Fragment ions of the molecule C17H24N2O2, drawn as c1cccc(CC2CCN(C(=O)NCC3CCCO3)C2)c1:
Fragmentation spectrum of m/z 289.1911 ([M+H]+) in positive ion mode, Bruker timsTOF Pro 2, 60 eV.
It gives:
strong (>30%): 91.0553 115.0550 117.0710
medium (5-30%): 105.0708 128.0628 129.0701 130.0785
weak (<5%): 77.0398 103.0546 127.0550 143.0858 145.1021
